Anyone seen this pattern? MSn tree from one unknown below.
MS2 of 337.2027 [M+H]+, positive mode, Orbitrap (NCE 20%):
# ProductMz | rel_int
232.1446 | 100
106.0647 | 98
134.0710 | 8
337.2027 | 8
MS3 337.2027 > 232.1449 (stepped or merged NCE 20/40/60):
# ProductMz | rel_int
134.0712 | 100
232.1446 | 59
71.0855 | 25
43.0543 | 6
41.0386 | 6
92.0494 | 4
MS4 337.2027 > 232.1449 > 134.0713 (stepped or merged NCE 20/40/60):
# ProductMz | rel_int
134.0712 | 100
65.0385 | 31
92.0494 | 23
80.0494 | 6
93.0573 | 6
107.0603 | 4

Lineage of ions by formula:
C20H25N4O+ -(C7H7N)-> C13H18N3O+ -(C6H10O)-> C7H8N3+
1. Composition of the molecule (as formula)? C20H24N4O
2. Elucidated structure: CCC(CC)C(=O)Nc1nc2ccccc2n1CCc1ccccn1
